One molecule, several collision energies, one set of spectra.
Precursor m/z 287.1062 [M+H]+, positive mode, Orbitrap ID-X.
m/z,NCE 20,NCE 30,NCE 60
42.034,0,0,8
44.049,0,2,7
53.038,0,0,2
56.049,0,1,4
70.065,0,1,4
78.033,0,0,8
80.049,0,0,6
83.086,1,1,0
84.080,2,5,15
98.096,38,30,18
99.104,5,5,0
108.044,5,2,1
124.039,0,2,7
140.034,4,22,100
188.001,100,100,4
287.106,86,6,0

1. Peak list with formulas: 188.001 C6H6NO4S+, 98.096 C6H12N+, 84.080 C5H10N+
2. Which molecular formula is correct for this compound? C12H18N2O4S
3. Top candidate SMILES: CC1CCCN(S(=O)(=O)c2cc(C(=O)O)n(C)c2)C1
4. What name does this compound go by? 1-METHYL-4-[(3-METHYLPIPERIDIN-1-YL)SULFONYL]-1H-PYRROLE-2-CARBOXYLIC ACID
